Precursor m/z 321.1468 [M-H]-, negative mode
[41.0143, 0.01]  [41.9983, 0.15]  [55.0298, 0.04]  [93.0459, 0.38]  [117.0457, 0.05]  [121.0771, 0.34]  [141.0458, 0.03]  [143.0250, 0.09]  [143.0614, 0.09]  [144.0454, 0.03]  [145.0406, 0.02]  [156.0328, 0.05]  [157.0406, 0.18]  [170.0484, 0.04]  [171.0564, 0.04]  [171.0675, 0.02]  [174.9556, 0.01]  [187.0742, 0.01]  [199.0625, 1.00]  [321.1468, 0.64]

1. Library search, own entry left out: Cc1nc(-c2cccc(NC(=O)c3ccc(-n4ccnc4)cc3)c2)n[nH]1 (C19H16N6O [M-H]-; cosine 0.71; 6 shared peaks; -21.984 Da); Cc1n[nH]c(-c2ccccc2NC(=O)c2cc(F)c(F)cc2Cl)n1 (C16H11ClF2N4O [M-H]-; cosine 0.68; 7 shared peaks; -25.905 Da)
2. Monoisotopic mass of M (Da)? 322.1542
3. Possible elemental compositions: C9H19F5N6O (+0.1 ppm), C13H23FN2O6 (+0.2 ppm), C17H18N6O (-0.4 ppm), C15H27ClO5 (-1.9 ppm), C11H23ClF4N4 (-2.1 ppm); 20 CHNOPSFCl formulas within 5 ppm
4. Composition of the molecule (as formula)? C17H18N6O
5. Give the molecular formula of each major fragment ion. 199.0625 C10H7N4O-; 143.0614 C9H7N2-; 121.0771 C7H9N2-; 117.0457 C7H5N2-; 41.9983 CNO-
6. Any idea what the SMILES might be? CC(C)c1ncncc1C(=O)Nc1cccc(-c2nncn2C)c1
7. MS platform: Orbitrap ID-X, MSn scans merged into one pseudo-MS2
8. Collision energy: merged NCE 20/40/45/60
